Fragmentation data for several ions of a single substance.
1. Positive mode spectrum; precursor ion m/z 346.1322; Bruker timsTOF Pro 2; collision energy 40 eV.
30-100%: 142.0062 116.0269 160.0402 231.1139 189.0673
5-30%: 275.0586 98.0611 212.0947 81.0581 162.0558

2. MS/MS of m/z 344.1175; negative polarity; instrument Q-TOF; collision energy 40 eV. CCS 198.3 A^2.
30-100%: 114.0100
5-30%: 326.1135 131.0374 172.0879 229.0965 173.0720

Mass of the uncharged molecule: 345.1249 from 346.1322 as [M+H]+, 345.1248 from 344.1175 as [M-H]-.
Formula: C18H20ClN3O2
Fragments: from the [M+H]+ precursor, 275.0586 C14H12ClN2O2+; 160.0402 C9H6NO2+; 142.0062 C6H5ClNO+; 116.0269 C5H7ClN+; 98.0611 C5H8NO+
Smiles: N(C(=O)c1cc(Cl)cn1C)c1cccc(C(=O)N2CCCC2)c1C
